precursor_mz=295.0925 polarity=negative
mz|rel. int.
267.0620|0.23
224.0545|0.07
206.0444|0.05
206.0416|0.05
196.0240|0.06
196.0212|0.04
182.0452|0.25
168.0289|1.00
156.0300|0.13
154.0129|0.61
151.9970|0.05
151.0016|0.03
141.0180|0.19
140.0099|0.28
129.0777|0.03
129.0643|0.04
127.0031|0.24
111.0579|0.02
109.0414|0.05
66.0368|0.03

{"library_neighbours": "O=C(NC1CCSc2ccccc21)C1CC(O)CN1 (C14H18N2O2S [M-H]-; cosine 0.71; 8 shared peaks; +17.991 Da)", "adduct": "[M-H]-", "candidate_formulas": "C12H11F3N6 (+0.2 ppm), C14H14F6 (-0.7 ppm), C14H17FN2O2S (+1.0 ppm), C13H22ClFO2S (-5.2 ppm); 40 CHNOPSFCl formulas within 10 ppm", "formula": "C14H17FN2O2S", "fragments": "168.0289 C8H7FNS-, 154.0129 C7H5FNS-, 140.0099 C7H5FS-", "smiles": "O=C(NC1CCSc2ccc(F)cc21)C1CC(O)CN1", "instrument": "Bruker timsTOF Pro 2", "collision_energy": "40 eV", "ccs": "166.9"}
